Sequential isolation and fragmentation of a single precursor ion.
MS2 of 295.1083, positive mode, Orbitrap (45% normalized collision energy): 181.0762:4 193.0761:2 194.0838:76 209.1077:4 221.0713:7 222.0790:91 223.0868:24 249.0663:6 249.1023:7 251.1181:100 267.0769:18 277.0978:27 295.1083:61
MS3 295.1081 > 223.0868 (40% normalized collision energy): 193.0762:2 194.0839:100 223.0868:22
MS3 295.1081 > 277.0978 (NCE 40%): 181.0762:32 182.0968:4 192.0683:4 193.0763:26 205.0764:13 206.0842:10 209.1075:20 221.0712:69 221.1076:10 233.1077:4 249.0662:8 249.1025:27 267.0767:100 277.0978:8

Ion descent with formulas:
C17H15N2O3+ -(C3H4O2)-> C14H11N2O+
C17H15N2O3+ -(H2O)-> C17H13N2O2+
Ion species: [M+H]+. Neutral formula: C17H14N2O3. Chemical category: Quinolines and derivatives / Quinoline carboxylic acids. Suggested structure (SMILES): CCn1cc(C(=O)O)c(=O)c2ccc(-c3ccncc3)cc21. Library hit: Rosoxacin.
